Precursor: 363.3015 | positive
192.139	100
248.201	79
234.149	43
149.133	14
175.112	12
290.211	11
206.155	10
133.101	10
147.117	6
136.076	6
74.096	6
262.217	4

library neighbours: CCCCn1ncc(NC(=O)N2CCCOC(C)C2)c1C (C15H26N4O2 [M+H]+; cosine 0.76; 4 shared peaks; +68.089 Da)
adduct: [M+H]+
neutral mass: 362.2933
candidate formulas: C20H43O3P (-2.1 ppm), C22H38N2O2 (+2.5 ppm), C15H35FN8O (+6.7 ppm), C20H37F3N2 (+9.2 ppm); 12 CHNOPSFCl formulas within 10 ppm
formula: C22H38N2O2
rdbe: 5
smiles: CC(C)(C)NC(=O)CC12CC3CC(C1)CC(CC(=O)NC(C)(C)C)(C3)C2
instrument: Bruker timsTOF Pro 2
collision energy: 40 eV
ccs: 194.4
